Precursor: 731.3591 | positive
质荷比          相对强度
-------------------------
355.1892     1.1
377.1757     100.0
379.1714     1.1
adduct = [2M+Na]+
formula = C20H23FN4O
instrument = Bruker timsTOF Pro 2
collision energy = stepped 20/40/60 eV
ccs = 262.9
